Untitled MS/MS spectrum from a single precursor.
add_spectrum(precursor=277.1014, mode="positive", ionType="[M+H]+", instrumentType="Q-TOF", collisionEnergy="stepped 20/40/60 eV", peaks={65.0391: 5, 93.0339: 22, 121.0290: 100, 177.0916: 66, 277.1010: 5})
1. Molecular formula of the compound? C14H16N2O2S
2. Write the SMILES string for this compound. CC(C)COc1ccc(C(=O)Nc2nccs2)cc1
